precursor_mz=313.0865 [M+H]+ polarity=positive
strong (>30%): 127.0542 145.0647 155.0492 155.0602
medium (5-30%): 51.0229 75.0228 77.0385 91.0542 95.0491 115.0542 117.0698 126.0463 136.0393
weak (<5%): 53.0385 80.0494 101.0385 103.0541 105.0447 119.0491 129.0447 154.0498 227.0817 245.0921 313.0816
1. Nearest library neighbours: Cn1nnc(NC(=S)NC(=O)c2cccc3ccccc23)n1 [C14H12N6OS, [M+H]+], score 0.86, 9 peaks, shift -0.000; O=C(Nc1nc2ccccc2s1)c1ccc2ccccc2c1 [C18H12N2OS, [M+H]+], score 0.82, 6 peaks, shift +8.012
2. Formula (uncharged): C14H12N6OS
3. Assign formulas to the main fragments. 155.0492 C11H7O+, 127.0542 C10H7+, 126.0463 C10H6+, 77.0385 C6H5+
4. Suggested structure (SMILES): c1cc2ccccc2cc1C(=O)NC(=S)Nc1nnn(C)n1
5. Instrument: Orbitrap ID-X, MSn scans merged into one pseudo-MS2
6. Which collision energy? NCE 15/20/40/60 merged
